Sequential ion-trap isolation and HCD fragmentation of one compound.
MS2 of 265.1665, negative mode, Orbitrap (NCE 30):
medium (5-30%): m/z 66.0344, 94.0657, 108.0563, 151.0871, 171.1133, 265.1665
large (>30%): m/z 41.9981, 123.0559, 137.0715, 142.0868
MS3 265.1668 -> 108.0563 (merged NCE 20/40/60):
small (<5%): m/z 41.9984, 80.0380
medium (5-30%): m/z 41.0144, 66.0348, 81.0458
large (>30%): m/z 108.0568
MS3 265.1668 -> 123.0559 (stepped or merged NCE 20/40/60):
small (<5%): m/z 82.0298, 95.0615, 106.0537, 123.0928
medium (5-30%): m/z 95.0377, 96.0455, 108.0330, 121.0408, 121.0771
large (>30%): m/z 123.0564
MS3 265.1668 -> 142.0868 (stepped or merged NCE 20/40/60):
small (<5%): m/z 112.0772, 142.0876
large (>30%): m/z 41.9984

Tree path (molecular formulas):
C13H21N4O2- -(C8H15NO2)-> C5H6N3-
C13H21N4O2- -(C6H9N3)-> C7H12NO2-
{"adduct": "[M-H]-", "formula": "C13H22N4O2", "smiles": "CC(C)CC(O)CNC(=O)Cn1cc(C2CC2)nn1"}
